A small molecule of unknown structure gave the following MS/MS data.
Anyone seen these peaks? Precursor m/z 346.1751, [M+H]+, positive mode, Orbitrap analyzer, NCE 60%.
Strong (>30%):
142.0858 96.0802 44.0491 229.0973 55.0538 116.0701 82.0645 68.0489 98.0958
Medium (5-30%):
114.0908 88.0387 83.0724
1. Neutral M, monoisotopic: 345.1689
2. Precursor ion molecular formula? C18H24N3O4+
3. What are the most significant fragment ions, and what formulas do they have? 229.0973 C13H13N2O2+; 142.0858 C7H12NO2+; 116.0701 C5H10NO2+; 96.0802 C6H10N+; 82.0645 C5H8N+; 68.0489 C4H6N+; 55.0538 C4H7+; 44.0491 C2H6N+
4. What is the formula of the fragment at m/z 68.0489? C4H6N+
5. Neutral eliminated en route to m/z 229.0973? C5H11NO2
6. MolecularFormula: C18H23N3O4
7. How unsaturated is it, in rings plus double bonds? 9
8. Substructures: ester; imide; tertiary amine; urea; benzene ring; piperidine
9. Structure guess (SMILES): CCOC(=O)CN1CCC(N2CC(=O)N(c3ccccc3)C2=O)CC1
